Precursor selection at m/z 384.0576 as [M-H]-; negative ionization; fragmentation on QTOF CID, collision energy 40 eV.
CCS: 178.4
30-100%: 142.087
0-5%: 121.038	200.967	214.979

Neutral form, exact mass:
385.0637
Predicted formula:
C15H20BrN3O4
Proposed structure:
c1(OC)ncc(Br)cc1CNC(=O)NC1CCC(C(=O)O)CC1
Library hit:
4-({[(5-bromo-2-methoxypyridin-3-yl)methyl]carbamoyl}amino)cyclohexane-1-carboxylic acid
